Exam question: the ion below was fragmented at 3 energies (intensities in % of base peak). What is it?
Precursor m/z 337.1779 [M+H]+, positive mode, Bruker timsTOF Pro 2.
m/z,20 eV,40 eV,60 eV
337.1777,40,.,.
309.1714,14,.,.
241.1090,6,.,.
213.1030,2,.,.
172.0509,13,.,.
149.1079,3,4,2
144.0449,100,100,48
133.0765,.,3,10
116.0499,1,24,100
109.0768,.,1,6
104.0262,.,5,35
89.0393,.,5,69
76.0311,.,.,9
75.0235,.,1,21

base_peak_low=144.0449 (C9H6NO+); base_peak_high=116.0499 (C8H6N+)
1. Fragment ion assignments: 172.0509 C9H6N3O+, 144.0449 C9H6NO+, 116.0499 C8H6N+, 89.0393 C7H5+, 75.0235 C6H3+
2. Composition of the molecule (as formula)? C18H20N6O
3. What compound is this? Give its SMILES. Cc1n[nH]c(C)c1C1CCCN1C(=O)c1ccc(-n2ccnn2)cc1
